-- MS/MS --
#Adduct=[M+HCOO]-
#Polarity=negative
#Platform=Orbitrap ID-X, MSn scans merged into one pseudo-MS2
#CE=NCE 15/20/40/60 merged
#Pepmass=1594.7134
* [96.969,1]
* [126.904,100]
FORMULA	C35H44I6N6O15
SMILES	Ic1c(C(=O)NCC(O)CO)c(I)c(N(CC(O)CN(C(C)=O)c2c(I)c(C(=O)NCC(O)CO)c(I)c(C(=O)NCC(O)CO)c2I)C(C)=O)c(I)c1C(=O)NCC(O)CO
NAME	iodixanol
